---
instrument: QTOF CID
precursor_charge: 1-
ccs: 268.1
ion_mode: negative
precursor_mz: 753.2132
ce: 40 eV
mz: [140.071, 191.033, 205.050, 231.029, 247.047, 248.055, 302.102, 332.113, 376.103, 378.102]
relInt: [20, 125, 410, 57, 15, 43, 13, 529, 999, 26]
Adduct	[2M-H]-
Neutral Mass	377.1097
Formula	C19H20FNO4S
Smiles	Cc1cc(C(=O)N(CC(=O)O)C2CCOCC2)sc1-c1ccc(F)cc1
Name	2-{1-[5-(4-fluorophenyl)-4-methylthiophen-2-yl]-N-(oxan-4-yl)formamido}acetic acid
